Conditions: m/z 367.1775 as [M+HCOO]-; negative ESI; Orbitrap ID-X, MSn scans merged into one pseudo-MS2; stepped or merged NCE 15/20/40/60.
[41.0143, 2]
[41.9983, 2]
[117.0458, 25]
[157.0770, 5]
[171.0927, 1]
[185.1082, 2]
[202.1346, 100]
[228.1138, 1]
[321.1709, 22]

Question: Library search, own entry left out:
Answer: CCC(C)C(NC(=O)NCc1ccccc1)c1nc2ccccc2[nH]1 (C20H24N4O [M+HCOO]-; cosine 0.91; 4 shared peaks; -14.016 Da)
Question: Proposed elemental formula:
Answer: C19H22N4O
Question: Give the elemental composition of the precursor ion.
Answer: C20H23N4O3-
Question: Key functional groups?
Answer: urea, benzene ring, imidazole
Question: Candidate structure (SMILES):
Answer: CC(CC)C(NC(=O)Nc1ccccc1)c1nc2ccccc2[nH]1
